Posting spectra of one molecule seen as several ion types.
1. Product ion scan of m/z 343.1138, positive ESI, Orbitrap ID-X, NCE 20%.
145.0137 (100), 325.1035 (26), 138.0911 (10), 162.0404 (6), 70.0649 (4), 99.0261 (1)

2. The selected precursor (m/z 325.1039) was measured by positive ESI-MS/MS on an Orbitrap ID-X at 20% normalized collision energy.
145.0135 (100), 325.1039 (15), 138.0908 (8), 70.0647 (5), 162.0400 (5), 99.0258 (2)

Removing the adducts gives 342.1065 from 343.1138 as [M+H]+, 342.1072 from 325.1039 as [M+H-H2O]+.
Based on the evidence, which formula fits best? C15H22N2O3S2. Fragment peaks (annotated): from the [M+H-H2O]+ precursor, 162.0400 C6H12NS2+, 145.0135 C6H9S2+, 138.0908 C8H12NO+, 70.0647 C4H8N+. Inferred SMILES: S1CCSCC(O)(CNC(=O)Nc2ccccc2OCC)C1.
